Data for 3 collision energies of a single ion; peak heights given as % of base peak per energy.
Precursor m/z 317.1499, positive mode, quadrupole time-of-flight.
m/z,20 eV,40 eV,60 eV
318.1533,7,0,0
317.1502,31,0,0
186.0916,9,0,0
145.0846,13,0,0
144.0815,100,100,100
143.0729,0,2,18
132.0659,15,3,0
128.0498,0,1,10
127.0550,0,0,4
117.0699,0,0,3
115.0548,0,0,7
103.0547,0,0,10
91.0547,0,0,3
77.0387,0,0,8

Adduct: [M+H]+
Formula: C17H20N2O4
Smiles: Cn1cc(CCC(=O)N2CCOC(C(=O)O)C2)c2ccccc21
Name: 4-[3-(1-methyl-1H-indol-3-yl)propanoyl]morpholine-2-carboxylic acid
